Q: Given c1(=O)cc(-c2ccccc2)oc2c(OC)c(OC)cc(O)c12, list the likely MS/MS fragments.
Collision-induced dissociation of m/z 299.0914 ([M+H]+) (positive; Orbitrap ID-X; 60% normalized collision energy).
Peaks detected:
283.0612 74 C16H11O5+
281.0455 7
270.0521 5 C15H10O5+
267.0657 19 C16H11O4+
255.0658 100 C15H11O4+
254.0580 9 C15H10O4+
241.0502 9 C14H9O4+
238.0631 29 C15H10O3+
226.0630 10 C14H10O3+
179.0343 7 C9H7O4+
153.0183 7 C7H5O4+
152.0103 12
151.0027 7
136.0155 22
124.0154 13
108.0205 6
105.0333 7
103.0539 6
